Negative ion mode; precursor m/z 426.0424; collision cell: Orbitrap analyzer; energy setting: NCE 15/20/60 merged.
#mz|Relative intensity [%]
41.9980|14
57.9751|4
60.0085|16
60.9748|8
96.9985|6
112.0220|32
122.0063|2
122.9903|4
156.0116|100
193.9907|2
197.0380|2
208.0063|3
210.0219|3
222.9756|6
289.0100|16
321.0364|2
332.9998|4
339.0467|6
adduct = [M-H]-
neutral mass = 427.0508
fragments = 339.0467 C14H15N2O4S2-, 156.0116 C6H6NO2S-, 112.0220 C5H6NS-, 60.0085 CH2NO2-, 41.9980 CNO-
diagnostic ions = 41.9980 = cyanate
formula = C16H17N3O7S2
groups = carboxylic acid, amide, lactam, methoxy, carbamate, thioether, thiophene
smiles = COC1(NC(=O)Cc2cccs2)C(=O)N2C(C(=O)O)=C(COC(N)=O)CSC21
name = cefoxitin
